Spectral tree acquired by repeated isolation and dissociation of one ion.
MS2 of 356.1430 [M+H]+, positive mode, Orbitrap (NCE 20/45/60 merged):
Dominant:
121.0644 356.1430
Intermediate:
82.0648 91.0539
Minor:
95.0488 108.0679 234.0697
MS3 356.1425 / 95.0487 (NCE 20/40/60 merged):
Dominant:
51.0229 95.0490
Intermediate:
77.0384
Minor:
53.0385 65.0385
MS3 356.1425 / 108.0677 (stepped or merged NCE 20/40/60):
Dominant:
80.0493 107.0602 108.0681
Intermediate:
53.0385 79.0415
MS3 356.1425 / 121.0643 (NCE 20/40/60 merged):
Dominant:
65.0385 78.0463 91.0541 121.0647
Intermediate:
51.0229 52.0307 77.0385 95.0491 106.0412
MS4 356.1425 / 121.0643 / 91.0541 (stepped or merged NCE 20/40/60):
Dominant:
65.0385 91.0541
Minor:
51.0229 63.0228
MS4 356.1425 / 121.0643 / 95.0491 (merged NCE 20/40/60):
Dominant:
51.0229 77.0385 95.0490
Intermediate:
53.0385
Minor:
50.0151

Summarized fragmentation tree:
C19H22N3O2S+, minus C13H15N3OS gives C6H7O+
C19H22N3O2S+, minus C13H14NO2S gives C6H8N2+
C19H22N3O2S+, minus C11H13N3OS gives C8H9O+, minus CH2O gives C7H7+
C19H22N3O2S+, minus C11H13N3OS gives C8H9O+, minus C2H2 gives C6H7O+
- Give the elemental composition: C19H21N3O2S
- Which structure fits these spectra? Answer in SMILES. COc1cccc(CN2CCC(c3nnc(-c4ccsc4)o3)CC2)c1
